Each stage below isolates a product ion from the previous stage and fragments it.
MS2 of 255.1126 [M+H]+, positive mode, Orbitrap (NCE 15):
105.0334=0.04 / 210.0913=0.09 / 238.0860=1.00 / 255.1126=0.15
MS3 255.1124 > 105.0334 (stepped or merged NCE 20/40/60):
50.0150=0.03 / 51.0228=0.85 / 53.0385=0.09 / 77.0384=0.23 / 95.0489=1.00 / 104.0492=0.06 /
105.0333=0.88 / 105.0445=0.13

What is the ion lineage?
C15H15N2O2+ -(C8H10N2O)-> C7H5O+
Question: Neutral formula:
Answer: C15H14N2O2
Question: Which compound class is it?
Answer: Benzene and substituted derivatives / Benzophenones
Question: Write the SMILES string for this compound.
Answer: NC(=O)Cc1cccc(C(=O)c2ccccc2)c1N
Question: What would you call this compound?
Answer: Nepafenac
